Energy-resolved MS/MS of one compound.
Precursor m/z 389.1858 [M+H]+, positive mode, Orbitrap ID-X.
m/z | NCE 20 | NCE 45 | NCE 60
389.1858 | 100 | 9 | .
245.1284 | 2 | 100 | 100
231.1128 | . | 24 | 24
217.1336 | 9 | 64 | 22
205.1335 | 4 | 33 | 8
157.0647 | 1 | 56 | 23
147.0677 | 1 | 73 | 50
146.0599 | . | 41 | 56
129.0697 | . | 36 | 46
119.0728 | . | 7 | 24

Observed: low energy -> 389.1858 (C24H25N2O3+) base peak; high energy -> 245.1284 (C14H17N2O2+) base peak.
FRAGMENTS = 245.1284 C14H17N2O2+; 231.1128 C13H15N2O2+; 217.1336 C13H17N2O+; 205.1335 C12H17N2O+; 157.0647 C11H9O+; 147.0677 C9H9NO+; 146.0599 C9H8NO+; 129.0697 C10H9+
FORMULA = C24H24N2O3
SMILES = Cc1cc(NC(=O)COc2ccc3ccccc3c2)ccc1N1CCCCC1=O
